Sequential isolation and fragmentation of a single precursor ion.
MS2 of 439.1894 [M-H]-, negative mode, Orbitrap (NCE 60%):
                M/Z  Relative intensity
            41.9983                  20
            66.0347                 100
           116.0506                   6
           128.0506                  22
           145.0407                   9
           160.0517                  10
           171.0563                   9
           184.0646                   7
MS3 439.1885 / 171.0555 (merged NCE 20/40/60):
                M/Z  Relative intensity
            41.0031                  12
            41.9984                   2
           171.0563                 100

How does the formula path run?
C25H23N6O2-, minus C15H16N4O gives C10H7N2O-
Formula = C25H24N6O2
Smiles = COc1ccc2[nH]cc(CCNC(=O)c3nnn(Cc4ccccc4)c3-n3cccc3)c2c1
